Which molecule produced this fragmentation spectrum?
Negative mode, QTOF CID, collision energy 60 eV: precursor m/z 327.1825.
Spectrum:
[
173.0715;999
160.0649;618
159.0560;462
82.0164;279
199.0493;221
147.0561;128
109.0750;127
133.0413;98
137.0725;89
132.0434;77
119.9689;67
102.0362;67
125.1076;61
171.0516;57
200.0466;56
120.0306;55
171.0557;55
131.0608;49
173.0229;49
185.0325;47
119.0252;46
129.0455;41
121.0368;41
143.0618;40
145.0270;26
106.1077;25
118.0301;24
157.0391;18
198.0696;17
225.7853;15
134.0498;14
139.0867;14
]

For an [M-H]- ion, the uncharged species has mass 327.1825 + 1.0073 = 328.1898 Da.
Taking C18H24N4O2 from the 29 candidates at 10 ppm (-0.5 ppm error, RDBE 9).
Subformula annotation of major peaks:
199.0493 C11H7N2O2-, loss of C7H16N2
173.0715 C10H9N2O-, loss of C8H14N2O
160.0649 C9H8N2O-, loss of C9H15N2O
159.0560 C9H7N2O-, loss of C9H16N2O
147.0561 C8H7N2O-, loss of C10H16N2O
137.0725 C7H9N2O-, loss of C11H14N2O
133.0413 C7H5N2O-, loss of C11H18N2O
132.0434 C8H6NO-, loss of C10H17N3O
82.0164 C3H2N2O-, loss of C15H21N2O
Solution: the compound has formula C18H24N4O2 and SMILES CCC(C)(CC)c1noc(CCc2c(C)[nH]c(=O)c(C#N)c2C)n1.
